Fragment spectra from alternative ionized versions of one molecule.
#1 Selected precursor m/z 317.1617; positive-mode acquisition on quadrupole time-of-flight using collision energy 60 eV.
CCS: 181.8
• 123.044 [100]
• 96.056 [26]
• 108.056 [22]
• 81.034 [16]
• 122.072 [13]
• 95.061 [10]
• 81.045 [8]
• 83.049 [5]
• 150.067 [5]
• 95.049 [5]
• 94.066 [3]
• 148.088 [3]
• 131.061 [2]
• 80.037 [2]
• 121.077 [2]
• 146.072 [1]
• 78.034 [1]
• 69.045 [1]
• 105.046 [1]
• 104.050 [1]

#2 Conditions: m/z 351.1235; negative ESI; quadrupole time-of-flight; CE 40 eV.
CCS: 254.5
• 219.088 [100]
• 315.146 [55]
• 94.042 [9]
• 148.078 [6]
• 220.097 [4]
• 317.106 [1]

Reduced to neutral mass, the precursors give 316.1544 from 317.1617 as [M+H]+; 316.1541 from 351.1235 as [M+Cl]-.
Formula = C16H20N4O3
Fragments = from the [M+H]+ precursor, 123.044 C7H7O2+, 122.072 C6H8N3+, 108.056 C5H6N3+, 96.056 C4H6N3+, 81.034 C5H5O+
Smiles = Cc1cc(C(=O)NC2CCOCC2Nc2ccncn2)c(C)o1
